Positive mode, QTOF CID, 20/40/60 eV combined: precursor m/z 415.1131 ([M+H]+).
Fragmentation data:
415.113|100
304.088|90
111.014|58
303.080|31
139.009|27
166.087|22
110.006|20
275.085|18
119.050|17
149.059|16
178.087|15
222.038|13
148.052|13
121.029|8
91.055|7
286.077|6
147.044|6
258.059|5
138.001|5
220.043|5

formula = C21H19FN2O4S
smiles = O=C(Cc1csc(COc2ccc(F)cc2)n1)NCC1COc2ccccc2O1
